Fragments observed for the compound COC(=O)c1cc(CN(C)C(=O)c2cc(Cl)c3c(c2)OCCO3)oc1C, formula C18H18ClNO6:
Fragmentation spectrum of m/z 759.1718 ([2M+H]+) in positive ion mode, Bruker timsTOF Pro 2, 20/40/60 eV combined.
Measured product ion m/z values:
121.0293 10 C7H5O2+
153.0553 95 C8H9O3+
183.0211 14 C9H8ClO2+
197.0006 62 C9H6ClO3+
228.0427 32 C10H11ClNO3+
240.0425 12 C11H11ClNO3+
380.0905 100 C18H19ClNO6+
